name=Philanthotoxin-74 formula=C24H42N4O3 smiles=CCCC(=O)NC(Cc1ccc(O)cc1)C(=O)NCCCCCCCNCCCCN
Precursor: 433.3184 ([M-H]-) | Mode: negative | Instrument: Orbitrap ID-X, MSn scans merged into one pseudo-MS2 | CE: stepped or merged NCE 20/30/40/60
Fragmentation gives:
```text
73.0405;9
98.0605;3
100.0767;2
255.2178;3
257.2338;84
327.2751;100
346.2482;28
433.3167;86
```
